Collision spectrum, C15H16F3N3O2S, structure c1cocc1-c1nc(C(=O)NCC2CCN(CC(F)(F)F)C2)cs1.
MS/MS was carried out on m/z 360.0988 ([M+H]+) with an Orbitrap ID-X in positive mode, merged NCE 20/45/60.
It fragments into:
#Product m/z	rel. int.	Annotation
55.0541	0.057	C4H7+
56.9793	0.050
106.0285	0.141	C6H4NO+
110.0210	0.057	C3H3F3N+
112.0367	0.101	C3H5F3N+
150.0006	0.185	C7H4NOS+
164.0680	0.182	C7H9F3N+
166.0837	0.256	C7H11F3N+
180.0113	0.326	C8H6NO2S+
191.0272	0.131	C9H7N2OS+
196.0060	1.000
360.0985	0.555	C15H17F3N3O2S+
